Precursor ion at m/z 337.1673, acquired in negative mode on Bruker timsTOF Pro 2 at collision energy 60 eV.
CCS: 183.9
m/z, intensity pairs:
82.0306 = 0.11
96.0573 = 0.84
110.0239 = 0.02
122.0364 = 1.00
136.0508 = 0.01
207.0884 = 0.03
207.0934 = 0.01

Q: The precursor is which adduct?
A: [M-H]-
Q: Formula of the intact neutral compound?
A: C19H22N4O2
Q: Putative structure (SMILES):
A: n1(C2CCCc3ccccc32)ncc(C)c1NC(=O)C1CCC(=O)N1
